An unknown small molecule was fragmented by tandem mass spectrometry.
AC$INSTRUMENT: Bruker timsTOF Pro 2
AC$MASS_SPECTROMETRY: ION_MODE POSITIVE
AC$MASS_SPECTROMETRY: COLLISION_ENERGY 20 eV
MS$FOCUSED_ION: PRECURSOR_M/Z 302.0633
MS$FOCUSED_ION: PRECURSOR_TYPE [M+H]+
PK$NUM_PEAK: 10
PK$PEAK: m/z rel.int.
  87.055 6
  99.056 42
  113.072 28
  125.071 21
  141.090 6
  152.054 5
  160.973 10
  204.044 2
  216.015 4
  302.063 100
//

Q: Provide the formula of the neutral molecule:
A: C11H15N3O3S2
Q: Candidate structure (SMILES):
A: Cc1ccsc1S(=O)(=O)N1CC(N2CCNC2=O)C1
